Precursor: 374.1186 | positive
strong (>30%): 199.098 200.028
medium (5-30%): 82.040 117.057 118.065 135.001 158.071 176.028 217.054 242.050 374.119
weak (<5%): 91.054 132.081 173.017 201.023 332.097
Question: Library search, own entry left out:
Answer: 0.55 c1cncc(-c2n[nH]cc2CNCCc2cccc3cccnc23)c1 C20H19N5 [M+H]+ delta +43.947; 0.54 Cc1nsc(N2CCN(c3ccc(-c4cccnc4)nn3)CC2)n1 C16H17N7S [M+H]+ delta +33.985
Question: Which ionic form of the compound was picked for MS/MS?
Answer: [M+H]+
Question: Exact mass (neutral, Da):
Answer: 373.1110
Question: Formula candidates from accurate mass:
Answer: C19H15N7S (+1.0 ppm), C14H19N3O9 (-2.2 ppm), C10H21ClF5N5S (-3.5 ppm), C16H13F2N7O2 (+3.9 ppm); 52 CHNOPSFCl formulas within 5 ppm
Question: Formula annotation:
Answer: C19H15N7S
Question: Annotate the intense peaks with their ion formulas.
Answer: 135.001 C6H3N2S+; 91.054 C7H7+
Question: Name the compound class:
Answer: Triazoles
Question: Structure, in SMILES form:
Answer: c1c(C)cccc1-c1nc2nc(C)cc(Nc3cccc4nsnc34)n2n1
Question: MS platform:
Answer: Orbitrap ID-X
Question: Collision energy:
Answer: NCE 60%
